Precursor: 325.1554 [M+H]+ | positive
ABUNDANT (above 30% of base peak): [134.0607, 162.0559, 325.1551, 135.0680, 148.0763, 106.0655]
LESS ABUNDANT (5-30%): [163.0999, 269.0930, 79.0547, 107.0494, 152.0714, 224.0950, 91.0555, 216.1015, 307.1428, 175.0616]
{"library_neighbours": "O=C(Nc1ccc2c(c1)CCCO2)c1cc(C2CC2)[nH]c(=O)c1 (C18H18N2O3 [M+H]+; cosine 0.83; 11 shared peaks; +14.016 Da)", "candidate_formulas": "C19H20N2O3 (+2.3 ppm), C17H25O4P (-2.8 ppm), C14H29ClN2S2 (+6.3 ppm), C12H25FN4OS2 (+8.5 ppm); 42 CHNOPSFCl formulas within 10 ppm", "formula": "C19H20N2O3", "precursor_ion": "C19H21N2O3+", "groups": "amide; benzene ring; pyridine", "smiles": "CC1(C)Cc2cc(NC(=O)c3cc(C4CC4)[nH]c(=O)c3)ccc2O1", "instrument": "Bruker timsTOF Pro 2", "collision_energy": "40 eV", "ccs": "183.9"}
